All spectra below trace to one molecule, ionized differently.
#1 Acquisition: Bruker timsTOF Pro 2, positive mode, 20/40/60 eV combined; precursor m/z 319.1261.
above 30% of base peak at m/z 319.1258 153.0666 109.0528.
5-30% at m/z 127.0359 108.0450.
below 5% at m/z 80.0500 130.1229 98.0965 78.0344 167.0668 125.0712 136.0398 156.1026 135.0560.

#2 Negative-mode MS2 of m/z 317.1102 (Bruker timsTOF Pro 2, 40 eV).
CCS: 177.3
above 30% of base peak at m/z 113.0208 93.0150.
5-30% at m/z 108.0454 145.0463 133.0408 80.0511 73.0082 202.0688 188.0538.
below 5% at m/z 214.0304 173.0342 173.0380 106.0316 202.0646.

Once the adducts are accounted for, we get 318.1188 from 319.1261 as [M+H]+; 318.1175 from 317.1102 as [M-H]-.
1. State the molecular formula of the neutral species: C17H16F2N2O2
2. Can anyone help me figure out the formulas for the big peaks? from the [M+H]+ precursor, 153.0666 C7H9N2O2+; 127.0359 C7H5F2+; 80.0500 C5H6N+
3. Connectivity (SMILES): Cn1ccc(C(=O)NC(c2cc(F)ccc2F)C2CC2)cc1=O
